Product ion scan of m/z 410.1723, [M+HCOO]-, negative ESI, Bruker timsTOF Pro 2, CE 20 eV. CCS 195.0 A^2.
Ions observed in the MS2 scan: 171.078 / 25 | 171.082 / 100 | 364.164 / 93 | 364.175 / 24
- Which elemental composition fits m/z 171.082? C12H11O-
- Which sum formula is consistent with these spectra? C21H23N3O3
- rdbe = 12
- Inferred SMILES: COc1ccc2cccc(CC(=O)NC3CCOC3c3cnn(C)c3)c2c1
